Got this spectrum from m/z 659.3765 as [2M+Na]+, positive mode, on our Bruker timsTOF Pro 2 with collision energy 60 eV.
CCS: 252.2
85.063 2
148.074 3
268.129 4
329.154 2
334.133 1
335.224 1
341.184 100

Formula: C18H26N2O3
Precursor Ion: C36H52N4NaO6+
Fragments: 341.184 C18H26N2NaO3+; 148.074 C7H11NNaO+
Smiles: COC1(CC(=O)NC(Cc2ccccc2)C(=O)N(C)C)CCC1
